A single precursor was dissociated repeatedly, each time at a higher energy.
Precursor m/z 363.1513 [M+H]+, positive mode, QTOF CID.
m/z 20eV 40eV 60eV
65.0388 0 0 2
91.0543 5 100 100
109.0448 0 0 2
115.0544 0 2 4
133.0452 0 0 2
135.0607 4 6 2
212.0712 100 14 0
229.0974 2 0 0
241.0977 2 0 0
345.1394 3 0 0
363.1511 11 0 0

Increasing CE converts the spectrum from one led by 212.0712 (C13H10NO2+) to one led by 91.0543 (C7H7+).
Question: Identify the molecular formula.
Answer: C22H19FN2O2
Question: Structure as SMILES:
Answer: O=C(NC1CC1c1cccc(F)c1)c1cccn(Cc2ccccc2)c1=O
